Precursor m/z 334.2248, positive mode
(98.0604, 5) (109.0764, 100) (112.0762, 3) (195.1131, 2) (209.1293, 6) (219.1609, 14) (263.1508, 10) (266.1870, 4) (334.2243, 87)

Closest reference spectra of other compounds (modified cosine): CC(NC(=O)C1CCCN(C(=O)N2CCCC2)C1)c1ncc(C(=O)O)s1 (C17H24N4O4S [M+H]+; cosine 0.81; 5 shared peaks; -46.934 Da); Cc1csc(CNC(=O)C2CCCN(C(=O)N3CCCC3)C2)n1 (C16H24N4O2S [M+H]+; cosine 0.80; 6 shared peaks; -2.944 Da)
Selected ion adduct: [M+H]+
What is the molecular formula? C17H27N5O2
What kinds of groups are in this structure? amide, urea, piperidine, pyrrolidine, pyrazole
Any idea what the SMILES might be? c1cnn(CCCNC(=O)C2CCN(C(=O)N3CCCC3)CC2)c1
Instrument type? Bruker timsTOF Pro 2
CE: 20 eV
CCS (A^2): 176.3
